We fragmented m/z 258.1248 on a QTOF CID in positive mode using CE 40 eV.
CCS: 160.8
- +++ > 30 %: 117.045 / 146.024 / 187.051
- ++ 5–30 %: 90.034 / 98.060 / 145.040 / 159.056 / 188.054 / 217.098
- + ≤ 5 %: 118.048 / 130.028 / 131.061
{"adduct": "[M+H]+", "formula": "C14H15N3O2", "smiles": "Cc1nc(-c2ccc(C(=O)N3CCCC3)cc2)no1"}
